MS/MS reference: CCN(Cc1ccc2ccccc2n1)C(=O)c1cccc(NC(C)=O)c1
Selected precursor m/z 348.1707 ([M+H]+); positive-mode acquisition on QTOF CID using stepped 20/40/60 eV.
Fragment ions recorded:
Abundant [> 30 %]: [134.061,162.056,348.171]
Less abundant [5–30 %]: [92.050,142.066]
Low abundance [≤ 5 %]: [93.034,106.066,185.108,189.103,303.113]
